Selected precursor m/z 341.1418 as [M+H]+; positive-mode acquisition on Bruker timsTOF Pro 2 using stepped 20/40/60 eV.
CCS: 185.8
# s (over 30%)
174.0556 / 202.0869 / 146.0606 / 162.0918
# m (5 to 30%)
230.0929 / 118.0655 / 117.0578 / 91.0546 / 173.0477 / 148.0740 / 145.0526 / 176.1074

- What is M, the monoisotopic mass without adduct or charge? 340.1336
- Report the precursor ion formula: C18H18FN4O2+
- Product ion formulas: 230.0929 C12H12N3O2+, 91.0546 C7H7+
- Fragment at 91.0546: C7H7+
- what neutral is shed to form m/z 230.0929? C6H6FN
- Provide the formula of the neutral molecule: C18H17FN4O2
- Note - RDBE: 12
- What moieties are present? amide, benzene ring, aryl fluoride
- Connectivity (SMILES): CCOc1ccc(-n2nnc(C(=O)Nc3ccc(F)cc3)c2C)cc1
